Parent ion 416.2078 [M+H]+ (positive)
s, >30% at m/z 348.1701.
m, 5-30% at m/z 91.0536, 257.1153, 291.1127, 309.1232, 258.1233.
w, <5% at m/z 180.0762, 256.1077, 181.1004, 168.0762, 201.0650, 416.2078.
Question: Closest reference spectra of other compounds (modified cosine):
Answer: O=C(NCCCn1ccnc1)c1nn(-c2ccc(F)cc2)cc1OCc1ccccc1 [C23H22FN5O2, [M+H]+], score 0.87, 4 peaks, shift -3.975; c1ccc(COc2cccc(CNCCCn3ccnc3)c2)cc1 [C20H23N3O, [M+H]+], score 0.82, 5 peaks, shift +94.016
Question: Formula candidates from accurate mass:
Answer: C24H25N5O2 (-0.7 ppm), C15H31ClFN5O5 (+1.8 ppm), C18H36Cl2FN3S (+3.4 ppm); 42 CHNOPSFCl formulas within 5 ppm
Question: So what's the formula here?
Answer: C24H25N5O2
Question: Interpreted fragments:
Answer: 348.1701 C21H22N3O2+; 291.1127 C18H15N2O2+; 258.1233 C14H16N3O2+; 257.1153 C14H15N3O2+; 256.1077 C14H14N3O2+; 91.0536 C7H7+
Question: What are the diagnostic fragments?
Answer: 91.0536 = benzyl/tropylium
Question: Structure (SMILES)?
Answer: c1(COc2nn(Cc3ccccc3)cc2C(=O)NCCCn2ccnc2)ccccc1
Question: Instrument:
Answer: Orbitrap ID-X
Question: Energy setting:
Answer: 30% (normalized)
